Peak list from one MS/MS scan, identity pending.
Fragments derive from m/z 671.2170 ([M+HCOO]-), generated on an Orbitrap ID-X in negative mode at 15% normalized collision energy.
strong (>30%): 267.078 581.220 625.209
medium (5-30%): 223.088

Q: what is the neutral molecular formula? C31H32F2N4O8. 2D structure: CC(=O)NCC1CN(c2ccc(OCC3(O)CCN(c4cc5c(cc4F)c(=O)c(C(=O)O)cn5C4CC4)CC3)c(F)c2)C(=O)O1.
